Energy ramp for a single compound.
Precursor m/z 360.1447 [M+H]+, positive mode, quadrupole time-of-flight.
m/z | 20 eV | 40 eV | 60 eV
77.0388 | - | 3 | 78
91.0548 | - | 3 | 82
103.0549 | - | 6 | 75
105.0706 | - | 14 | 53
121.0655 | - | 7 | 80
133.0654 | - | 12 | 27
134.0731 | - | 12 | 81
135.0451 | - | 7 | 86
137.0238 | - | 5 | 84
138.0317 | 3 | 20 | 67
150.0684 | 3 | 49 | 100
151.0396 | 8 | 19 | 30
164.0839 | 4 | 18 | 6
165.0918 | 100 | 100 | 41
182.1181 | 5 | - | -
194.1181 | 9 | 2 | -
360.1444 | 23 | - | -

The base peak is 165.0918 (C10H13O2+) when the collision energy is low and 150.0684 (C9H10O2+) when it is high.
Q: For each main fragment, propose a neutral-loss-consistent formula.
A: 165.0918 C10H13O2+, 164.0839 C10H12O2+, 151.0396 C8H7O3+, 150.0684 C9H10O2+, 137.0238 C7H5O3+, 135.0451 C8H7O2+, 134.0731 C9H10O+, 133.0654 C9H9O+
Q: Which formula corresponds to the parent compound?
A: C19H21NO6
Q: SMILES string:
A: c1(OCC(=O)NCCc2ccc(OC)c(OC)c2)ccc2c(c1)OCO2
